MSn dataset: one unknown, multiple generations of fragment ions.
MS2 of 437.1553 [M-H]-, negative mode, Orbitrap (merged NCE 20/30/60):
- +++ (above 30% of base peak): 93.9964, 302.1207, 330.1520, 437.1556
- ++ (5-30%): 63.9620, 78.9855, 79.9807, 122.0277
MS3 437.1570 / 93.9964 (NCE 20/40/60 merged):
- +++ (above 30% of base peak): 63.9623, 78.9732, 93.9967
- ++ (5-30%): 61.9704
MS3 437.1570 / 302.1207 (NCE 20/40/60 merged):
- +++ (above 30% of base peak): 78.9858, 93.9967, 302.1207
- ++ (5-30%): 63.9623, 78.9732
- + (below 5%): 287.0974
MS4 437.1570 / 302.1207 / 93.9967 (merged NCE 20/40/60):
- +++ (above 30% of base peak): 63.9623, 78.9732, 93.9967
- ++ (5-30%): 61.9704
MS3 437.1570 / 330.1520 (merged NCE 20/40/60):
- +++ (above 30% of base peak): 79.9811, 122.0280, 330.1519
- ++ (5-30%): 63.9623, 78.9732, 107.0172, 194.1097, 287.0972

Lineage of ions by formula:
C21H29N2O4S2-, minus C20H25NO2S gives CH4NO2S-
C21H29N2O4S2-, minus C4H9NO2S gives C17H20NO2S-, minus C16H16 gives CH4NO2S-
C21H29N2O4S2-, minus C2H5NO2S gives C19H24NO2S-
formula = C21H30N2O4S2
name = Mibampator
smiles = CC(CNS(=O)(=O)C(C)C)c1ccc(-c2ccc(CCNS(C)(=O)=O)cc2)cc1
